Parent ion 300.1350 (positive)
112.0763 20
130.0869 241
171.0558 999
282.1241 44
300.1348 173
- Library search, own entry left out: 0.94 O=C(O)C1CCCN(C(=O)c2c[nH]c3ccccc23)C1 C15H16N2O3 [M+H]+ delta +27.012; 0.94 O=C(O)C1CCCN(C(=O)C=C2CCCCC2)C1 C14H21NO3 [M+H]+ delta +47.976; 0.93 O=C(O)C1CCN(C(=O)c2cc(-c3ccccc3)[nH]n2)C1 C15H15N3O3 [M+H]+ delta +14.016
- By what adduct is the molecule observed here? [M+H]+
- Anyone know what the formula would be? C16H17N3O3
- Which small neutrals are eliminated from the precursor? H2O (water) to 282.1241
- Molecular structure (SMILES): O=C(O)C1CCCN(C(=O)c2c[nH]nc2-c2ccccc2)C1
- Instrument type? Bruker timsTOF Pro 2
- Which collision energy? 20 eV
- CCS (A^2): 166.8
